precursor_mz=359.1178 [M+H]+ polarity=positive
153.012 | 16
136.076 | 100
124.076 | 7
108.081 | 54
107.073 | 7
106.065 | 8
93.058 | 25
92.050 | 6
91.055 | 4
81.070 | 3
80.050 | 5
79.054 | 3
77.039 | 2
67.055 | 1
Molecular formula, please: C17H18N4O3S
Inferred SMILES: c1(C)cc(C)[nH]c(=O)c1CNC(=O)CCn1cnc2sccc2c1=O
MS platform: Bruker timsTOF Pro 2
Which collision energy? 60 eV
CCS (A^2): 174.8
